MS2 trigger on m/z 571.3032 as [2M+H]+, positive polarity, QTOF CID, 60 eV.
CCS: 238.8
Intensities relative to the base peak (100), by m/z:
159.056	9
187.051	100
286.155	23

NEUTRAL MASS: 285.1477
FORMULA: C16H19N3O2
FRAGMENTS: 286.155 C16H20N3O2+; 187.051 C10H7N2O2+; 159.056 C9H7N2O+
GROUPS: amide; benzene ring; imidazole
SMILES: O=C(c1cccc(-n2cc[nH]c2=O)c1)N1CCCCCC1
